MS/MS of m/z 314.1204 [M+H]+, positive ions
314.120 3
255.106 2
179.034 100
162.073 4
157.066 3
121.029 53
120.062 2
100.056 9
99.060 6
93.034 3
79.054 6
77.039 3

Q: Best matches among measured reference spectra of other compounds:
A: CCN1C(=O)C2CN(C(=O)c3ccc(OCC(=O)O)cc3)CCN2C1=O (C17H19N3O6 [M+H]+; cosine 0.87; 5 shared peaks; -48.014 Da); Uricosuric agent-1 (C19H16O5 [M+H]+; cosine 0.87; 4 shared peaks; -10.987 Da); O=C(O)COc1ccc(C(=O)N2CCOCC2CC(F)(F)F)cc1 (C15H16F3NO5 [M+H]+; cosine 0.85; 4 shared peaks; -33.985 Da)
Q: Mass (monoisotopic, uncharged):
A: 313.1126
Q: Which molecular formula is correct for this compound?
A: C15H17F2NO4
Q: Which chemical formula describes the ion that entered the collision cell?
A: C15H18F2NO4+
Q: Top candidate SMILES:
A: O=C(O)COc1ccc(C(=O)N2CCC(C(F)F)CC2)cc1
Q: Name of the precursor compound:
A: 2-{4-[4-(difluoromethyl)piperidine-1-carbonyl]phenoxy}acetic acid
Q: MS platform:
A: Bruker timsTOF Pro 2
Q: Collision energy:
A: 40 eV
Q: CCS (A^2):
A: 173.4
